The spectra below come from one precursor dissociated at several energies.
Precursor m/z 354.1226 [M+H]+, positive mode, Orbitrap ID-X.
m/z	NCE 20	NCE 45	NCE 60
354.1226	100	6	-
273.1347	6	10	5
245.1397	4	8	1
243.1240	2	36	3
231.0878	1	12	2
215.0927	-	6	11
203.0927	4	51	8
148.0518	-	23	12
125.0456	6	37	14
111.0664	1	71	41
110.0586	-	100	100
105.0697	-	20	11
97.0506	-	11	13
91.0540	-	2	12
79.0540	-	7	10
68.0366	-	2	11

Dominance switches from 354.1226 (C14H20N5O4S+) to 110.0586 (C4H6N4+) across the collision energy range.
Fragments: 243.1240 C13H15N4O+, 231.0878 C11H11N4O2+, 215.0927 C11H11N4O+, 203.0927 C10H11N4O+, 125.0456 C4H5N4O+, 111.0664 C4H7N4+, 110.0586 C4H6N4+, 97.0506 C3H5N4+
Formula: C14H19N5O4S
Name: Gefapixant
Smiles: COc1cc(C(C)C)c(Oc2cnc(N)nc2N)cc1S(N)(=O)=O
